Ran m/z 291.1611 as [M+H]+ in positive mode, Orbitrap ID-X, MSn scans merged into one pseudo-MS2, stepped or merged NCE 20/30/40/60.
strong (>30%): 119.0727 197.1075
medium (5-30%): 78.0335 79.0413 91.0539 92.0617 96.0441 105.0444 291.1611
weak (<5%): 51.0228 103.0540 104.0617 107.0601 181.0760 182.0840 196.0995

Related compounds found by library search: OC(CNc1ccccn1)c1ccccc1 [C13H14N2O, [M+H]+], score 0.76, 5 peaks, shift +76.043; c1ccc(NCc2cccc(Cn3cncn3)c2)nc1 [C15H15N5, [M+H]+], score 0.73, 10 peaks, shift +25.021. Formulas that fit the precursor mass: C15H27FS2 (0.0 ppm), C18H18N4 (+2.3 ppm), C7H21ClF2N8 (-2.6 ppm), C10H19F5N4 (+2.9 ppm), C10H22N6O2S (+4.6 ppm); 10 CHNOPSFCl formulas within 5 ppm. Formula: C18H18N4. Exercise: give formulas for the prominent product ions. 197.1075 C13H13N2+, 119.0727 C8H9N+, 91.0539 C7H7+. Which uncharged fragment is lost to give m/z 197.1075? C5H6N2. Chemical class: Benzylamines. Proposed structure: c1ccc(NCc2ccc(CNc3ccccn3)cc2)nc1.
